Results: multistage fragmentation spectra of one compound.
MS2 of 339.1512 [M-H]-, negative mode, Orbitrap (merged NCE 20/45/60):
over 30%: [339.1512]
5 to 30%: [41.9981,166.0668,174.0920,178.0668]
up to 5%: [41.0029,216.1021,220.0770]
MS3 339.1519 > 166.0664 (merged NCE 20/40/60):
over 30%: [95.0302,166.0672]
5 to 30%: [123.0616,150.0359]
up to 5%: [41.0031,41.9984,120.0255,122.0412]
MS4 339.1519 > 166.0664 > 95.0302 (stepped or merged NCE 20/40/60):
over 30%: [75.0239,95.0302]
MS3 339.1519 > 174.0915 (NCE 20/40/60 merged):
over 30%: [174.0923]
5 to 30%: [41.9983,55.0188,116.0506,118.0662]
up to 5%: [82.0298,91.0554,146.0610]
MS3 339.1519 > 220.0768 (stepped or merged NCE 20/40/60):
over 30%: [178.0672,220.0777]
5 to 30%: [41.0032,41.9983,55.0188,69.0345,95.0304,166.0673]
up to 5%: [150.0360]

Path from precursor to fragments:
C20H20FN2O2- -(C8H12FNO2)-> C12H8N-
C20H20FN2O2- -(C9H8FNO)-> C11H12NO-
formula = C20H21FN2O2
smiles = Cc1ccc(CN2CC(C(=O)CNc3ccc(F)cc3)CC2=O)cc1
